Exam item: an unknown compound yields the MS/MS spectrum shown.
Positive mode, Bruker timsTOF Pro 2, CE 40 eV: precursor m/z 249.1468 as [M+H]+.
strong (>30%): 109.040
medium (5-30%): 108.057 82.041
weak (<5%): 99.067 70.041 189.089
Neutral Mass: 248.1386
Precursor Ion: C11H17N6O+
Fragments: 109.040 C5H5N2O+; 108.057 C5H6N3+; 99.067 C3H7N4+; 82.041 C3H4N3+
Formula: C11H16N6O
Rdbe: 7
Groups: amide, pyrazole
Smiles: Cc1cc(C(=O)NCc2nncn2C(C)C)[nH]n1
